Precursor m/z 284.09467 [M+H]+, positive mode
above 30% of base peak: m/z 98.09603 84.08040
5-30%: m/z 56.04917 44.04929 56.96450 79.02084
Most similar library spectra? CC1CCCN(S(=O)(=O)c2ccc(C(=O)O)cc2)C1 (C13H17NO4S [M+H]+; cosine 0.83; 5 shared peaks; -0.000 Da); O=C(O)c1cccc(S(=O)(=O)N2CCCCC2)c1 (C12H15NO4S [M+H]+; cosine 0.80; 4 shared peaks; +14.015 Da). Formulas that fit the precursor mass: C16H14ClN3 (-0.8 ppm), C8H18ClN5O2S (+1.5 ppm), C13H17NO4S (-1.5 ppm), C7H18N5O3PS (+2.1 ppm), C13H15ClFN3O (-4.9 ppm); 12 CHNOPSFCl formulas within 5 ppm. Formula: C13H17NO4S. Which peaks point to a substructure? 84.08040 = tetrahydropyridinium (piperidine type). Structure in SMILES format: CC1CCN(S(=O)(=O)c2ccc(C(=O)O)cc2)CC1. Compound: 4-[(4-methylpiperidin-1-yl)sulfonyl]benzoic acid. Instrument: Orbitrap ID-X. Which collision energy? NCE 60%.
